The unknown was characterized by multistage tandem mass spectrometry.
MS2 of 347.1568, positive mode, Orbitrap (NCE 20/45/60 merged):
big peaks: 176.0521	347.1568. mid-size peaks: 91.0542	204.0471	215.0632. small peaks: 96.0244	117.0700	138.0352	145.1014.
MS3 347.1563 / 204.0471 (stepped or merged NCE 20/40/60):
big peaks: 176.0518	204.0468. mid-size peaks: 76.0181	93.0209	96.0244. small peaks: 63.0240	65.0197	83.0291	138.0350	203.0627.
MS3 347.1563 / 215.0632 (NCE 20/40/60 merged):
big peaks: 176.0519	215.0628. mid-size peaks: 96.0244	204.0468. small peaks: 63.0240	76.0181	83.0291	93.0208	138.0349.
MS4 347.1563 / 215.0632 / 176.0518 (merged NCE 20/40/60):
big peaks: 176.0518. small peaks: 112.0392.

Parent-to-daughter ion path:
C19H21F2N2O2+, minus C8H14FN gives C11H7FNO2+
C19H21F2N2O2+, minus C10H12 gives C9H9F2N2O2+, minus C2HN gives C7H8F2NO2+
Question: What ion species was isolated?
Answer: [M+H]+
Question: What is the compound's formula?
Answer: C19H20F2N2O2
Question: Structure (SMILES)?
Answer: O=C(c1cc(OCC(F)F)ccn1)N1CCC(Cc2ccccc2)C1
